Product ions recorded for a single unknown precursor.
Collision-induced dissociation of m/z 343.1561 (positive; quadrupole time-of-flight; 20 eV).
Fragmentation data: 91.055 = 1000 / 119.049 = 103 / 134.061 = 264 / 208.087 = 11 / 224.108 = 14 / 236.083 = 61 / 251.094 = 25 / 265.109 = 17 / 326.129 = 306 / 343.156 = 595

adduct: [M+H]+
neutral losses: H3N (ammonia) to 326.129
formula: C21H18N4O
smiles: N#Cc1ccc(N(Cc2ccccc2)Cc2cccc(C(N)=O)c2)nc1
